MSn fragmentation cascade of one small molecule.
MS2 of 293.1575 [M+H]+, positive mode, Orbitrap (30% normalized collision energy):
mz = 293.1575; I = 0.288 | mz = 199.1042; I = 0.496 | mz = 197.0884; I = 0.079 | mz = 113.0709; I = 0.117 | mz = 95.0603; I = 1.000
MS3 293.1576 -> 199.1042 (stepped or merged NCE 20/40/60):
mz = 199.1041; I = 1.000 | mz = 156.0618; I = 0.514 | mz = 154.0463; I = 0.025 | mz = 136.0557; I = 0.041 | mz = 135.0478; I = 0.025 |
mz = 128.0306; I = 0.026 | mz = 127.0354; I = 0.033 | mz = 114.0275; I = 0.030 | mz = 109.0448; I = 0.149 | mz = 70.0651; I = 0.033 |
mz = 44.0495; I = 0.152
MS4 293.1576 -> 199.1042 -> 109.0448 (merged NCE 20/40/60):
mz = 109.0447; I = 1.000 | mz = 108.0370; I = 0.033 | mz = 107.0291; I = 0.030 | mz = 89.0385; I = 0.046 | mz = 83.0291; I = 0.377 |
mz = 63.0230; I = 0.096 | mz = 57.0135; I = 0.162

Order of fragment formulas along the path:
C15H19F2N4+ -(C5H6N2)-> C10H13F2N2+
Formula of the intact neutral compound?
C15H18F2N4
Can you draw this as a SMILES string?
C1CN(c2cccc(F)c2F)CCN1Cc1cc(C)[nH]n1
